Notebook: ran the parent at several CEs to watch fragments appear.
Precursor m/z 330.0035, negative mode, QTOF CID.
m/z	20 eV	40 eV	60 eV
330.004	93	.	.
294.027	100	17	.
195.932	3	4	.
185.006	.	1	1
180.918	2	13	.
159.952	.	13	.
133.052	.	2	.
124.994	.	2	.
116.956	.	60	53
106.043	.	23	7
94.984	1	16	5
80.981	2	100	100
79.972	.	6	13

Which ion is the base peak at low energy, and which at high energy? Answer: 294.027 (C13H12NO3S2-) and 80.981 (C4HS-), respectively.
1. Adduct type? [M-H]-
2. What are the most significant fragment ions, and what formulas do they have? 294.027 C13H12NO3S2-, 180.918 C4H2ClO2S2-, 159.952 C4H2NO2S2-, 116.956 C4H2ClS-, 80.981 C4HS-, 79.972 C4S-
3. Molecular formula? C13H14ClNO3S2
4. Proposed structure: COc1ccccc1CCNS(=O)(=O)c1ccc(Cl)s1
